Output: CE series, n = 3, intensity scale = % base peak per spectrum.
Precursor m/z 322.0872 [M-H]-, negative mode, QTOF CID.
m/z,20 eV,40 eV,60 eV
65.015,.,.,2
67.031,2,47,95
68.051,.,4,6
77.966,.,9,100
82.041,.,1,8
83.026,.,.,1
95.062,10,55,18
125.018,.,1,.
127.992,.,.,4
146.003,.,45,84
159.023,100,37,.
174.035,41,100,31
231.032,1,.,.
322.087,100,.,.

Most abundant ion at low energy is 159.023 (C5H7N2O2S-); at high energy it is 77.966 (NO2S-).
Identify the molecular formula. C14H17N3O4S. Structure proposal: CCn1nccc1S(=O)(=O)NC(Cc1ccccc1)C(=O)O.
